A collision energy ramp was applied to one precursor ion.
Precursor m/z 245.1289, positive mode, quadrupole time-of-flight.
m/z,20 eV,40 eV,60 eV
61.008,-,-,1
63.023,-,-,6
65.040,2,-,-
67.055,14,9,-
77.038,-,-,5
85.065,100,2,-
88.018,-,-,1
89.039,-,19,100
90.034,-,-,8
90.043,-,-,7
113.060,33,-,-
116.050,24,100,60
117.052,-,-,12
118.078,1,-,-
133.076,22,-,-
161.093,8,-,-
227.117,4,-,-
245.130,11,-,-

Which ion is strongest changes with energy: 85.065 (C5H9O+) at the low end, 89.039 (C7H5+) at the high end.
adduct: [M+H]+
fragments: 133.076 C8H9N2+, 116.050 C8H6N+, 113.060 C6H9O2+, 89.039 C7H5+, 85.065 C5H9O+, 67.055 C5H7+
formula: C14H16N2O2
smiles: N#Cc1ccc(CNC(=O)C2CCOCC2)cc1
